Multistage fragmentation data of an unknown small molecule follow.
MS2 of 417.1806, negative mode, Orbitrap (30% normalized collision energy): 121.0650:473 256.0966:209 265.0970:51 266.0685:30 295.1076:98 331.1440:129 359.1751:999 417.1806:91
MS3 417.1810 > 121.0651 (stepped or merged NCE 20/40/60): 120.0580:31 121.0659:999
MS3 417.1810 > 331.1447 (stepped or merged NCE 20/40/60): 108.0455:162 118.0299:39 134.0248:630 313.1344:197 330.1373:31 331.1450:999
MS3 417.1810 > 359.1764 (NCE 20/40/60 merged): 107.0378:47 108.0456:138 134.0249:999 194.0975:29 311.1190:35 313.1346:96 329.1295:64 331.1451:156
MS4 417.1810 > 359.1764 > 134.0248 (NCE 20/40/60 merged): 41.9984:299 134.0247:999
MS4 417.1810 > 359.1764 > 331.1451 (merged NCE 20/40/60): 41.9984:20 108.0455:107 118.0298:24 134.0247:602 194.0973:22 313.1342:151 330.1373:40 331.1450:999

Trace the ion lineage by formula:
C25H25N2O4- -(C17H16N2O3)-> C8H9O-
C25H25N2O4- -(C4H6O2)-> C21H19N2O2-
C25H25N2O4- -(C2H2O2)-> C23H23N2O2- -(C16H19N)-> C7H4NO2-
C25H25N2O4- -(C2H2O2)-> C23H23N2O2- -(C2H4)-> C21H19N2O2-
In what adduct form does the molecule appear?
[M-H]-
What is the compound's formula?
C25H26N2O4
What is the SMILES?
CCOc1ccccc1NC(=O)c1cccc(NC(=O)COc2c(C)cccc2C)c1
